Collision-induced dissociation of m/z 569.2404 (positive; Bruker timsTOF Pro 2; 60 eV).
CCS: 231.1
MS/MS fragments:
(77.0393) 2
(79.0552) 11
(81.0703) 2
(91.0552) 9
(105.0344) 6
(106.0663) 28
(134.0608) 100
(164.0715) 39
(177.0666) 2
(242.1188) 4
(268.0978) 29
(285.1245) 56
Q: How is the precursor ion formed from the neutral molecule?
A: [2M+H]+
Q: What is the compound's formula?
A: C16H16N2O3
Q: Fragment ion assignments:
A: 285.1245 C16H17N2O3+, 268.0978 C16H14NO3+, 164.0715 C9H10NO2+, 134.0608 C8H8NO+, 106.0663 C7H8N+
Q: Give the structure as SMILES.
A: c1cc(CN2C(=O)C3CC=CCC3C2=O)ccc1C(N)=O
